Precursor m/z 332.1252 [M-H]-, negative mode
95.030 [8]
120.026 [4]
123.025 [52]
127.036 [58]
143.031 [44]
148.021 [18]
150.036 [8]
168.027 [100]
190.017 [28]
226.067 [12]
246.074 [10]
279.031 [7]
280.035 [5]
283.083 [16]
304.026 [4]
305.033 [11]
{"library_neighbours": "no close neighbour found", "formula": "C16H19F4NO2", "precursor_ion": "C16H18F4NO2-", "smiles": "CCOc1ccccc1C(F)(F)C(=O)NCC1CCC(F)(F)C1", "instrument": "Bruker timsTOF Pro 2", "collision_energy": "40 eV", "ccs": "170.0"}
